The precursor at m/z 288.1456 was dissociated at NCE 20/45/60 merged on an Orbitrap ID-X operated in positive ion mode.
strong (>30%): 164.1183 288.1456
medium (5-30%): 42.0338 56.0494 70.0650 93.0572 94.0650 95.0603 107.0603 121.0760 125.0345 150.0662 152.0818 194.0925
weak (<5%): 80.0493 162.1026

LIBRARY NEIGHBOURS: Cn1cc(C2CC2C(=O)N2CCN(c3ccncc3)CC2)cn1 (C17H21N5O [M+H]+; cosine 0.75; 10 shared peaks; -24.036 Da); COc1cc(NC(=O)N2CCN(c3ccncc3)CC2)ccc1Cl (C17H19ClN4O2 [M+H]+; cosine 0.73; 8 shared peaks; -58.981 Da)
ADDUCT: [M+H]+
FORMULA: C14H17N5O2
PRECURSOR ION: C14H18N5O2+
FRAGMENTS: 194.0925 C9H12N3O2+; 164.1183 C9H14N3+; 121.0760 C7H9N2+
SMILES: Cn1c(C(=O)N2CCN(c3ccncc3)CC2)c[nH]c1=O
